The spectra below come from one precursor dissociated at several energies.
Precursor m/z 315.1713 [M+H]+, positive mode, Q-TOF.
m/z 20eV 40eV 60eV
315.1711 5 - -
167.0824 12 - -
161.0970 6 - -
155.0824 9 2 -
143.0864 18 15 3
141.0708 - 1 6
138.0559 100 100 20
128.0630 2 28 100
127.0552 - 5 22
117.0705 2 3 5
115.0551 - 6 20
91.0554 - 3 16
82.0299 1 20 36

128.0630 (C10H8+) becomes the base peak at high energy, while 138.0559 (C7H8NO2+) holds that role at low energy.
Give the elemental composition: C18H22N2O3. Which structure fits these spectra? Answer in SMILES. CCc1onc(C)c1C(=O)NCC1CCOC1c1ccccc1.
